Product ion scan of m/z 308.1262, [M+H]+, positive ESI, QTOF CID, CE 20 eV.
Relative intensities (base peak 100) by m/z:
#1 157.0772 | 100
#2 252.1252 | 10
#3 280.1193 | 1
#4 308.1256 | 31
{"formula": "C15H13N7O", "smiles": "Cn1ncc2c(=O)n(Cc3cccc(-n4cccn4)c3)nnc21"}
